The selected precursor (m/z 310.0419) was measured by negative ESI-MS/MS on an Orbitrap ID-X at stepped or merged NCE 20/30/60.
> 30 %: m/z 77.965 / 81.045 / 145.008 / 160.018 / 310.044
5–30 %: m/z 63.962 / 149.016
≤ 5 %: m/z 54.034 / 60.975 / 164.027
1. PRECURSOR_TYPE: [M-H]-
2. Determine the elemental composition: C13H14ClN3O2S
3. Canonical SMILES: Cn1cc(S(=O)(=O)NC2CCc3c(Cl)cccc32)cn1
